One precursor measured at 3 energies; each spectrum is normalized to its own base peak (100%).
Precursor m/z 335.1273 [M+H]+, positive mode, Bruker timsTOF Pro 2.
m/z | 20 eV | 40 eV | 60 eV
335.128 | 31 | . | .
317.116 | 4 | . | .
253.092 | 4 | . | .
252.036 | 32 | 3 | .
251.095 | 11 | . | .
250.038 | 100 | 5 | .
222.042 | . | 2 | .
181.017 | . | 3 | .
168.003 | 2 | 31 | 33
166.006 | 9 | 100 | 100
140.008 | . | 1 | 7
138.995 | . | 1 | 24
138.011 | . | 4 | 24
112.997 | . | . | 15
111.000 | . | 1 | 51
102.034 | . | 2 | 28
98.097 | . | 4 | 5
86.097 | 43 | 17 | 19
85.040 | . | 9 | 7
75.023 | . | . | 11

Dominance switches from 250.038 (C11H9ClN3O2+) to 166.006 (C8H5ClNO+) across the collision energy range.
formula	C16H19ClN4O2
smiles	Cc1noc(CNc2cc(Cl)ccc2C(=O)N2CCCCC2)n1
